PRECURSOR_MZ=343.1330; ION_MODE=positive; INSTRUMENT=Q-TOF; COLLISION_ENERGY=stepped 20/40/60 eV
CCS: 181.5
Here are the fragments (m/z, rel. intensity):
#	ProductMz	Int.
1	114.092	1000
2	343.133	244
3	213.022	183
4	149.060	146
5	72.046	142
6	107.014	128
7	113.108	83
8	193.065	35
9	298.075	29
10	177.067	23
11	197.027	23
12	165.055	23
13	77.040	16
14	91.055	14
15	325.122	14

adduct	[M+H]+
formula	C15H22N2O5S
fragments	213.022 C9H9O4S+; 149.060 C9H9O2+; 114.092 C6H12NO+
rdbe	6
groups	amide; sulfonamide; benzene ring
smiles	CN(C)C(=O)CCCNS(=O)(=O)c1ccc2c(c1)OCCCO2
